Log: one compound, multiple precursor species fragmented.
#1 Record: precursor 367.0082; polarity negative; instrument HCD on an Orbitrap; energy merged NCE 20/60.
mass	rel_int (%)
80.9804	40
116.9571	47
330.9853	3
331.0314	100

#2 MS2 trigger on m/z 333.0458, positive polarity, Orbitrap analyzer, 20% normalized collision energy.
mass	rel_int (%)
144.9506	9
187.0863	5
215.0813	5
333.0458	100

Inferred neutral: 332.0388 from 367.0082 as [M+Cl]-, 332.0385 from 333.0458 as [M+H]+
Suggest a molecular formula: C16H13ClN2O2S
Interpreted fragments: from the [M+Cl]- precursor, 331.0314 C16H12ClN2O2S-; 116.9571 C4H2ClS-; 80.9804 C4HS-
What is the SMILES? Cc1coc(-c2cc(NC(=O)c3ccc(Cl)s3)ccc2C)n1
